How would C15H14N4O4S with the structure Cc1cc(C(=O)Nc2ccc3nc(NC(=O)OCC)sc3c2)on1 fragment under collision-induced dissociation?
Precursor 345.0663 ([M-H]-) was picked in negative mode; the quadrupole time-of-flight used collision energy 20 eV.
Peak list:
190.0077 / 12 C8H4N3OS-
214.0085 / 2 C10H4N3OS-
260.0501 / 8 C12H10N3O2S-
262.0303 / 70 C11H8N3O3S-
273.0454 / 13 C12H9N4O2S-
299.0238 / 3 C13H7N4O3S-
302.0598 / 3
345.0667 / 100 C15H13N4O4S-
Ion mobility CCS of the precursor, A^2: 188.5
